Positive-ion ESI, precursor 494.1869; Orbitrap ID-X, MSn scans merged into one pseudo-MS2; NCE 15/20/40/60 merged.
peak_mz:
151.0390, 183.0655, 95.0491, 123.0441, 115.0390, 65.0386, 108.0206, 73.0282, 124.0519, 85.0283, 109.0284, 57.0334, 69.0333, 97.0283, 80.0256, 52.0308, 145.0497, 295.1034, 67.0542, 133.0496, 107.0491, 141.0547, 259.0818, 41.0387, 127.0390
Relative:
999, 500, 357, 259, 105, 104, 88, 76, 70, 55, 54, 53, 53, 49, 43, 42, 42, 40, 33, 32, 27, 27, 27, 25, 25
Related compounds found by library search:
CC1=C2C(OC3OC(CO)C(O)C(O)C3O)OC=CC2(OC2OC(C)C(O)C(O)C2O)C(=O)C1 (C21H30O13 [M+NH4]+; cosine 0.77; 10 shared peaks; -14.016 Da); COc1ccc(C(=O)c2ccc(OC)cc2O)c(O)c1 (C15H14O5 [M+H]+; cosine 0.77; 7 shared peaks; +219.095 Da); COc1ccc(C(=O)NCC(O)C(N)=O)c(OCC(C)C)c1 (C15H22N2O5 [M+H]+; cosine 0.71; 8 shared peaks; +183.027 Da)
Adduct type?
[M+NH4]+
Neutral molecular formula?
C20H28O13
Main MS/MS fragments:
183.0655 C9H11O4+, 151.0390 C8H7O3+, 124.0519 C7H8O2+, 123.0441 C7H7O2+, 115.0390 C5H7O3+, 108.0206 C6H4O2+, 95.0491 C6H7O+, 73.0282 C3H5O2+
Compound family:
Organooxygen compounds / Carbohydrates and carbohydrate conjugates
Proposed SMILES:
COC(=O)c1ccc(OC)cc1OC1OC(COC2OCC(O)C(O)C2O)C(O)C(O)C1O
What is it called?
Primeverin
